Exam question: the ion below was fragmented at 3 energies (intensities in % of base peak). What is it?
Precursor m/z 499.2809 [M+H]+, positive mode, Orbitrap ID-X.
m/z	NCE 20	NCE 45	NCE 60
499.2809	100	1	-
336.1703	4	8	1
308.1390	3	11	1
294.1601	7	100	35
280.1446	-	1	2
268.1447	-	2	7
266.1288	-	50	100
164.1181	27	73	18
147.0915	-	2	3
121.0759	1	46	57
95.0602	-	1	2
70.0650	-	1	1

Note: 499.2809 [C29H35N6O2+] is the top peak at low CE, replaced by 266.1288 [C16H16N3O+] once the energy is high.
Q: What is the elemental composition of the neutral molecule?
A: C29H34N6O2
Q: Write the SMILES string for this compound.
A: CCOc1nc2c(c(C)nn2-c2cccc(C)c2)c(C)c1CCC(=O)N1CCN(c2ccccn2)CC1
